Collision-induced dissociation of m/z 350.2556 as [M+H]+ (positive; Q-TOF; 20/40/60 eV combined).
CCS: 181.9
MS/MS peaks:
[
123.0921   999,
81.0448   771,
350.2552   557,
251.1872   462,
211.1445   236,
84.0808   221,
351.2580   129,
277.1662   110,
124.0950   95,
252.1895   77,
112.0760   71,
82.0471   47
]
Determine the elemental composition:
C18H31N5O2
2D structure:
CC(C)CNC(=O)N1CCCC(C(=O)NCc2ccn(C(C)C)n2)C1
